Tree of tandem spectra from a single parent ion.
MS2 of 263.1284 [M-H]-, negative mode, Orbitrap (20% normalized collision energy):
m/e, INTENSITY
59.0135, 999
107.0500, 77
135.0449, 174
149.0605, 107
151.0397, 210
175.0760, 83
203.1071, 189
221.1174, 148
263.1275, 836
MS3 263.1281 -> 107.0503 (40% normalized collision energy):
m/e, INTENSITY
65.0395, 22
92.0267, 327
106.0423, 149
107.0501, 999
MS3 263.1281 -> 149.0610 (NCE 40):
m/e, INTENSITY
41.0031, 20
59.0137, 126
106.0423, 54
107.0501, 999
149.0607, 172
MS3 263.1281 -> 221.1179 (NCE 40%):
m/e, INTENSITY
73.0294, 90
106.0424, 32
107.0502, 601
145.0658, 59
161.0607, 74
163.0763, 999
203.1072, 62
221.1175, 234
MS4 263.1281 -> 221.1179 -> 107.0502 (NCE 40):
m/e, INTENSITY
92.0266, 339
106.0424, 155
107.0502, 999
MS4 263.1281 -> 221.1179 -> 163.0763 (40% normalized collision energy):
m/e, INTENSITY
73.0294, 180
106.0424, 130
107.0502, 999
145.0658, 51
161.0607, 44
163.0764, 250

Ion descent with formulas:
C15H19O4- -(C8H12O3)-> C7H7O-
C15H19O4- -(C6H10O2)-> C9H9O2-
C15H19O4- -(C2H2O)-> C13H17O3- -(C6H10O2)-> C7H7O-
C15H19O4- -(C2H2O)-> C13H17O3- -(C3H6O)-> C10H11O2-
formula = C15H20O4
np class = Terpenoids; Meroterpenoids
smiles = Cc1ccc(C(C)(O)C(=O)C=CC(C)(C)O)c(O)c1
name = Ligustiphenol
reported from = Ostericum grosseserratum
